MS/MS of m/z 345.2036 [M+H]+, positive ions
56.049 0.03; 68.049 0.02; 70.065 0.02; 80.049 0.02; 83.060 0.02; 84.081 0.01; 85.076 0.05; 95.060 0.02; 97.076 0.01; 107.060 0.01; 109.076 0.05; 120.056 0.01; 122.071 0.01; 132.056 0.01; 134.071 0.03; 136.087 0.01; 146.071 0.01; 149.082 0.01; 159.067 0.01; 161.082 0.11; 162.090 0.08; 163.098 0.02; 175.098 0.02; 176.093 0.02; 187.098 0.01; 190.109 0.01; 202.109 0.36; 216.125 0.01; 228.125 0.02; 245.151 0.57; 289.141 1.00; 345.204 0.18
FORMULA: C17H24N6O2
NEUTRAL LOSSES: C4H8 (butene) to 289.141; C5H8O2 (a Boc group, as isobutene + CO2) to 245.151
GROUPS: carbamate; piperazine; pyrazole
SMILES: Cn1cc(-c2cncc(N3CCN(C(=O)OC(C)(C)C)CC3)n2)cn1
INSTRUMENT: Orbitrap ID-X
COLLISION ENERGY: NCE 20/30/60 merged
